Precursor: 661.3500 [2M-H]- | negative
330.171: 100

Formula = C19H25NO4
Fragments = 330.171 C19H24NO4-
Instrument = Bruker timsTOF Pro 2
Collision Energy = 40 eV
Ccs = 255.0
